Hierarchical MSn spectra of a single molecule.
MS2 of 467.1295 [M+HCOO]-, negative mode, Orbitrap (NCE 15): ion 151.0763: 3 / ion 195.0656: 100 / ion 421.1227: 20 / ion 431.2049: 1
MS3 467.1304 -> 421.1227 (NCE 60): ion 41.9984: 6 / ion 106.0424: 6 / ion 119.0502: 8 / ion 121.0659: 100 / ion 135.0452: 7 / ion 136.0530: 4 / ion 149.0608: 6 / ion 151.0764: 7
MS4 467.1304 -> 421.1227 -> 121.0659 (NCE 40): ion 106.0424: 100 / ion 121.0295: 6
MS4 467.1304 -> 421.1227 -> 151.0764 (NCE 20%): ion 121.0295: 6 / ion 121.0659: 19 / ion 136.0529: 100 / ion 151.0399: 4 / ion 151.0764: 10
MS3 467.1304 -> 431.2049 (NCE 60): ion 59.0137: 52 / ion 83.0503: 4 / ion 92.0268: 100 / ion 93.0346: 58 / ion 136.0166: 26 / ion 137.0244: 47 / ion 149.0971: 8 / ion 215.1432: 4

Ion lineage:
C20H23N2O11- -(CH2O2)-> C19H21N2O9- -(C11H12N2O8)-> C8H9O-
C20H23N2O11- -(CH2O2)-> C19H21N2O9- -(C10H10N2O7)-> C9H11O2-
What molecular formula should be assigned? C19H22N2O9. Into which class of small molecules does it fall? Pyrimidine nucleosides. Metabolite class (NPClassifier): Carbohydrates > Nucleosides. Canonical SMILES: c1(=O)[nH]c(=O)ccn1C1OC(CO)C(O)C1OC(=O)c1c(C)cc(OC)cc1OC. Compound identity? kipukasin E. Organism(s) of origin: Aspergillus versicolor.
